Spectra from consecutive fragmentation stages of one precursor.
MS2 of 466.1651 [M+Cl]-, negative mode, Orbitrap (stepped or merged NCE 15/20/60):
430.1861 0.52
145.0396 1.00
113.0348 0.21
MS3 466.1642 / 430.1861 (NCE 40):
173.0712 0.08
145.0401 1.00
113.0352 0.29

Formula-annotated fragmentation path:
C24H25ClN5O3-, minus ClH gives C24H24N5O3-
formula: C24H25N5O3
smiles: CC(NC(=O)C(C)n1cnc2ccccc2c1=O)C(=O)NCCc1c[nH]c2ccccc12
